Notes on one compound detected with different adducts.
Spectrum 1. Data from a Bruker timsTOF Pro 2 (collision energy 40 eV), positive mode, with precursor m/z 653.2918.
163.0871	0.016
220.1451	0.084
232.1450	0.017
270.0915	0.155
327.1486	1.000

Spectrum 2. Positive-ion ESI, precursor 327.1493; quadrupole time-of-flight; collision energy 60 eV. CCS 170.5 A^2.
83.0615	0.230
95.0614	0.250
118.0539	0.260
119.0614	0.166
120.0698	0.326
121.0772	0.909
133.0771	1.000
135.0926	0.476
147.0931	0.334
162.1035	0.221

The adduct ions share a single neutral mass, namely 326.1423 from 653.2918 as [2M+H]+, 326.1420 from 327.1493 as [M+H]+.
Formula: C14H22N4O3S
MS2 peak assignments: from the [M+H]+ precursor, 147.0931 C9H11N2+; 135.0926 C8H11N2+; 133.0771 C8H9N2+; 121.0772 C7H9N2+; 120.0698 C7H8N2+
Write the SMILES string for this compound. Cn1ccnc1C1C(CNS(C)(=O)=O)CCC(=O)N1C1CC1
